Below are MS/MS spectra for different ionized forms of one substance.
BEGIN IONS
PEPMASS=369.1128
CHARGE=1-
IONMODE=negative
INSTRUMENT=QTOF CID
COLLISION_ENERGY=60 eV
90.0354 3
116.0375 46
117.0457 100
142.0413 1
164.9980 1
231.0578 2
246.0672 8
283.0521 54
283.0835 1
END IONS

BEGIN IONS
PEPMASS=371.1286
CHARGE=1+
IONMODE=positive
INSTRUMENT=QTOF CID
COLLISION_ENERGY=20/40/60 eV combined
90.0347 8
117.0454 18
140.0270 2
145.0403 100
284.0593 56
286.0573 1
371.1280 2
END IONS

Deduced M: 370.1201 from 369.1128 as [M-H]-, 370.1213 from 371.1286 as [M+H]+.
- Anyone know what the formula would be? C19H19ClN4O2
- Write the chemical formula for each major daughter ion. from the [M+H]+ precursor, 284.0593 C15H11ClN3O+; 145.0403 C8H5N2O+; 117.0454 C7H5N2+; 90.0347 C6H4N+
- Structure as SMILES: O=C(Nc1ccc(CN2CCOCC2)c(Cl)c1)c1cccc2cn[nH]c12
